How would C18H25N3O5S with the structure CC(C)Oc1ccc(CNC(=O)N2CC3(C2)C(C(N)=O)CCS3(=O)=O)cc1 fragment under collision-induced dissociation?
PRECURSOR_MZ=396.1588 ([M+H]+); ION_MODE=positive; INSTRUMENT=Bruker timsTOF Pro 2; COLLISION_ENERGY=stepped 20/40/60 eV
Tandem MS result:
msms = [(77.039,4,"C6H5+"),(79.055,2,"C6H7+"),(94.066,2,"C6H8N+"),(107.050,100,"C7H7O+"),(122.061,3,"C7H8NO+"),(123.069,2,"C7H9NO+"),(143.017,3,"C6H7O2S+"),(149.097,25,"C10H13O+"),(171.012,2,"C7H7O3S+"),(188.038,10,"C7H10NO3S+"),(205.065,25),(214.018,2,"C8H8NO4S+"),(231.044,35),(243.044,9),(260.070,16),(396.158,4,"C18H26N3O5S+")]
